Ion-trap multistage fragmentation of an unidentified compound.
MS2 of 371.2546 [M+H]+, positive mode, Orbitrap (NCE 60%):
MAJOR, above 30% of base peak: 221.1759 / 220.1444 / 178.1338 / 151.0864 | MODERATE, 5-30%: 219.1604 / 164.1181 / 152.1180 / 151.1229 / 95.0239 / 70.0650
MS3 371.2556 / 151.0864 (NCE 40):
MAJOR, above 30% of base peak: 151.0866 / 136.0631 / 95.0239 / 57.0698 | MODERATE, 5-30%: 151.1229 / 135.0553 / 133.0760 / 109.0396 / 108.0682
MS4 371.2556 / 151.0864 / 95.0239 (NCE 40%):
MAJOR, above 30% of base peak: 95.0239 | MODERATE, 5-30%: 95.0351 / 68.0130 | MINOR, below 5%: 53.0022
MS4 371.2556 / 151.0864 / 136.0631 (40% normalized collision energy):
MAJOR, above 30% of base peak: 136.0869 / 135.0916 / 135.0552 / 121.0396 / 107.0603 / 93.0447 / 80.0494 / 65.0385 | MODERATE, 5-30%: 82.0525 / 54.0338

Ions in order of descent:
C20H31N6O+, minus C12H20N4 gives C8H11N2O+, minus C4H8 gives C4H3N2O+
C20H31N6O+, minus C12H20N4 gives C8H11N2O+, minus CH3 gives C7H8N2O+
1. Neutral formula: C20H30N6O
2. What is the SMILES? CC(C)(C)c1[nH]ncc1C(=O)N1CCN(c2cc(C)nc(C(C)C)n2)CC1
3. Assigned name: 4-[4-(3-tert-butyl-1H-pyrazole-4-carbonyl)piperazin-1-yl]-6-methyl-2-(propan-2-yl)pyrimidine
